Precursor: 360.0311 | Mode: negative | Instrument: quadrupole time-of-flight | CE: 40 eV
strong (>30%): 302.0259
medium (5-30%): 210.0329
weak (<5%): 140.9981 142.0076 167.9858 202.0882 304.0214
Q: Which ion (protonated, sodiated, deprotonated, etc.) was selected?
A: [M-H]-
Q: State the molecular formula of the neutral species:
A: C14H16ClNO6S
Q: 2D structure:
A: O=C(O)COc1ccc(NC(=O)CC2CCS(=O)(=O)C2)cc1Cl
